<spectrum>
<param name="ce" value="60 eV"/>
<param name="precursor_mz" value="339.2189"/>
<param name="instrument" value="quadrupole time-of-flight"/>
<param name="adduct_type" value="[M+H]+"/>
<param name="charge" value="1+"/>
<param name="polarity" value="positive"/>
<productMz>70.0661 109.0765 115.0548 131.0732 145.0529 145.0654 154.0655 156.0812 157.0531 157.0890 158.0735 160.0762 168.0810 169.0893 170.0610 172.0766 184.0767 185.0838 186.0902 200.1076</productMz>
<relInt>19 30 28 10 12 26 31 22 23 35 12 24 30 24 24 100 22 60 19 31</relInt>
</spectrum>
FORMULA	C20H26N4O
SMILES	COc1ccc2[nH]cc(C3CCN(CCc4ccnn4C)CC3)c2c1
NAME	5-methoxy-3-{1-[2-(1-methyl-1H-pyrazol-5-yl)ethyl]piperidin-4-yl}-1H-indole
